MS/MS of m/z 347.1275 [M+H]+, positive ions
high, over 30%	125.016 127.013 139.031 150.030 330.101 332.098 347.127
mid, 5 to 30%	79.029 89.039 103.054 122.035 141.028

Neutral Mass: 346.1197
Candidate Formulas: C17H19ClN4O2 (+1.6 ppm), C17H18F4O3 (+2.9 ppm), C12H25ClFN2O4P (-6.4 ppm); 90 CHNOPSFCl formulas within 10 ppm
Formula: C17H19ClN4O2
Diagnostic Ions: 125.016 = chlorobenzyl
Rdbe: 10
Groups: amide, benzene ring, aryl chloride
Smiles: CC(C)(CNC(=O)c1nccnc1C(N)=O)Cc1cccc(Cl)c1
Name: N2-[3-(3-chlorophenyl)-2,2-dimethylpropyl]pyrazine-2,3-dicarboxamide
Instrument: Bruker timsTOF Pro 2
Collision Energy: 20/40/60 eV combined
Ccs: 170.7
